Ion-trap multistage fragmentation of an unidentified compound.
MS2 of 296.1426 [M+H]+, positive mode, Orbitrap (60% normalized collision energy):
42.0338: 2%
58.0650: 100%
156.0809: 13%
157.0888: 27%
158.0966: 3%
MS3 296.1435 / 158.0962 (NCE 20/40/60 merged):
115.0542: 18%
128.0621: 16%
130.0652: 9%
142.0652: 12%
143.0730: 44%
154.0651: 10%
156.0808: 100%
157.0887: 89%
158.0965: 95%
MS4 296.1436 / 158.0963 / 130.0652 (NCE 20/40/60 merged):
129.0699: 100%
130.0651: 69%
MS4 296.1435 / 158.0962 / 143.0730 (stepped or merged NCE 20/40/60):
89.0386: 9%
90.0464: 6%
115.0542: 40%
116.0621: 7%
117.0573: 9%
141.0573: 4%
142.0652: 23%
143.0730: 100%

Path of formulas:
C14H22N3O2S+, minus C3H10N2O2S gives C11H12N+, minus C2H4 gives C9H8N+
C14H22N3O2S+, minus C3H10N2O2S gives C11H12N+, minus CH3 gives C10H9N+
Candidate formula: C14H21N3O2S
Q: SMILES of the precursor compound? CNS(=O)(=O)Cc1ccc2[nH]cc(CCN(C)C)c2c1
Compound: sumatriptan
